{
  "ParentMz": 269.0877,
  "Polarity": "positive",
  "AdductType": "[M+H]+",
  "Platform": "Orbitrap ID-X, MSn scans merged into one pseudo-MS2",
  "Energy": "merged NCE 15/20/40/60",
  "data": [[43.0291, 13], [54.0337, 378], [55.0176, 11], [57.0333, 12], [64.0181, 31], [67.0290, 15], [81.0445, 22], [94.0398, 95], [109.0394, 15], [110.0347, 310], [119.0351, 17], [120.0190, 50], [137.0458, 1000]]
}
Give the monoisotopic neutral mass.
268.0808
Precursor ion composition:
C10H13N4O5+
Identify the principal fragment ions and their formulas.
137.0458 C5H5N4O+; 120.0190 C5H2N3O+
m/z 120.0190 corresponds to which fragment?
C5H2N3O+
What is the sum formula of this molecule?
C10H12N4O5
How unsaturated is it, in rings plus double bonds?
7
Chemical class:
Pyrazolo3,4-dpyrimidine glycosides
Structure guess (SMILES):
OCC1OC(n2ncc3c(O)ncnc32)C(O)C1O
